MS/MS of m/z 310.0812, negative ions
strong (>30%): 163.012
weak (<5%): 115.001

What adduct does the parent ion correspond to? [M-H]-. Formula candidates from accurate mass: C14H12F3N3O2 (+1.0 ppm), C10H19FN3O3PS (+5.1 ppm), C11H21NO5S2 (+7.6 ppm); 53 CHNOPSFCl formulas within 10 ppm. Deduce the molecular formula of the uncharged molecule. C14H12F3N3O2. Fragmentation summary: 163.012 C5H2F3N2O-. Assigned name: 3-[6-oxo-3-(trifluoromethyl)-1,6-dihydropyridazin-1-yl]-N-phenylpropanamide. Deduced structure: O=C(CCn1nc(C(F)(F)F)ccc1=O)Nc1ccccc1. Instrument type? Bruker timsTOF Pro 2. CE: 20 eV. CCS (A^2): 167.5.
